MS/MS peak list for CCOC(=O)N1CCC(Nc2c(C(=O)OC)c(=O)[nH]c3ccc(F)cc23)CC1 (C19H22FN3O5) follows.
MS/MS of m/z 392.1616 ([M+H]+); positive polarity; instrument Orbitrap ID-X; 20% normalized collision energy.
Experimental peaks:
   ProductMz         Int.
=========================
    154.0861         25.5
    241.0772          5.2
    271.0878         12.2
    314.0934          4.4
    342.1245         36.2
    360.1349        100.0
    392.1616         25.3
